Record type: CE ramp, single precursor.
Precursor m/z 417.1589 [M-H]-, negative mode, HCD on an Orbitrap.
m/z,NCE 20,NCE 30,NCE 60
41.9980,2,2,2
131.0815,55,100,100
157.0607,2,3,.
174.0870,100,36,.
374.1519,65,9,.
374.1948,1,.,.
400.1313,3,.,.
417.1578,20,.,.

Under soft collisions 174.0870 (C6H12N3O3-) leads; under hard collisions 131.0815 (C5H11N2O2-) leads.
FRAGMENTS: 374.1519 C19H24N3O3S-; 174.0870 C6H12N3O3-; 131.0815 C5H11N2O2-
FORMULA: C20H26N4O4S
SMILES: c1(-c2nc(CC(=O)NC(CCCNC(N)=O)C(=O)O)cs2)ccc(C(C)C)cc1
NAME: (2R)-5-(carbamoylamino)-2-(2-{2-[4-(propan-2-yl)phenyl]-1,3-thiazol-4-yl}acetamido)pentanoic acid
